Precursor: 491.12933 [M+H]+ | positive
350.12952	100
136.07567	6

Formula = C23H26N2O6S2
Precursor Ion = C23H27N2O6S2+
Rdbe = 12
Smiles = COc1ccccc1N(CC(O)CN(c1ccccc1)S(C)(=O)=O)S(=O)(=O)c1ccccc1
Instrument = Orbitrap ID-X
Collision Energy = NCE 15
